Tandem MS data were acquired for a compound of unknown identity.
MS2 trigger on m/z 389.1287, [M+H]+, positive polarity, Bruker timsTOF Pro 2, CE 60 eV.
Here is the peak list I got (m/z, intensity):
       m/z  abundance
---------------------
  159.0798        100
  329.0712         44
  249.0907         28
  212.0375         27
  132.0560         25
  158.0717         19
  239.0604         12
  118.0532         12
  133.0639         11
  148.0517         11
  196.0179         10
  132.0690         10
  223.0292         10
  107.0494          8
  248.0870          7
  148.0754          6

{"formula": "C18H20N4O4S", "smiles": "COc1ccc(C2CN(c3nc4cc(S(N)(=O)=O)ccc4[nH]3)CCO2)cc1"}
